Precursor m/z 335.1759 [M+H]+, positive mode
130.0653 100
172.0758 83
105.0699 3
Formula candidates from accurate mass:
C15H28Cl2N4 (-1.4 ppm), C21H22N2O2 (+1.5 ppm), C9H25F2N6O3P (-2.3 ppm), C13H26F4N2OS (-4.7 ppm); 21 CHNOPSFCl formulas within 5 ppm
Formula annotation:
C21H22N2O2
Q: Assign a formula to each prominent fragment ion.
172.0758 C11H10NO+, 130.0653 C9H8N+
Groups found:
amide; benzene ring
Tentative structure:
CC(=O)N1C=Cc2ccccc2C1CC(=O)NC(C)c1ccccc1
Instrument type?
Orbitrap ID-X
CE:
stepped or merged NCE 15/20/60
